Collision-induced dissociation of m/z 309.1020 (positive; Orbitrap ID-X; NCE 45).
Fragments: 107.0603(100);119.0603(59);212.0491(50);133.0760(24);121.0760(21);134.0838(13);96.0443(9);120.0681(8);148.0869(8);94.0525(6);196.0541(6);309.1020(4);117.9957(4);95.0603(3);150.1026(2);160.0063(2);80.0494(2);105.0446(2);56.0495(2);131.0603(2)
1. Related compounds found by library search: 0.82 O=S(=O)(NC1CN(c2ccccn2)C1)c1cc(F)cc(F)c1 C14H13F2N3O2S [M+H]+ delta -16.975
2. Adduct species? [M+H]+
3. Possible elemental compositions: C21H12N2O (-0.8 ppm), C13H16N4O3S (+1.3 ppm), C10H17FN4O4S (-2.4 ppm), C10H14F6N2O2 (-4.0 ppm); 28 CHNOPSFCl formulas within 5 ppm
4. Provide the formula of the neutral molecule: C13H16N4O3S
5. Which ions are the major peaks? 212.0491 C8H10N3O2S+, 119.0603 C7H7N2+, 107.0603 C6H7N2+
6. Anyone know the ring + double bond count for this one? 8
7. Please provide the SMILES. Cc1noc(C)c1S(=O)(=O)NC1CN(c2ccccn2)C1
